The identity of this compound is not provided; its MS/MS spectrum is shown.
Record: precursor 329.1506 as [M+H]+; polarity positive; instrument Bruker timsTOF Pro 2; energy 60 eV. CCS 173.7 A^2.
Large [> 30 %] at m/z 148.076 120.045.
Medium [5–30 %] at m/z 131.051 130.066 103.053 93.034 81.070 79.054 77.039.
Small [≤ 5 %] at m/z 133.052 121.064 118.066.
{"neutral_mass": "328.1423", "precursor_ion": "C18H21N2O4+", "fragments": "148.076 C9H10NO+, 130.066 C9H8N+, 120.045 C7H6NO+, 103.053 C8H7+, 93.034 C6H5O+, 81.070 C6H9+, 79.054 C6H7+, 77.039 C6H5+", "diagnostic_ions": "77.039 = phenyl", "formula": "C18H20N2O4", "rdbe": "10", "groups": "amide; lactam; benzene ring; furan", "smiles": "CC(Cc1ccco1)NC(=O)CN1C(=O)C(C)Oc2ccccc21", "name": "N-[1-(furan-2-yl)propan-2-yl]-2-(2-methyl-3-oxo-3,4-dihydro-2H-1,4-benzoxazin-4-yl)acetamide"}
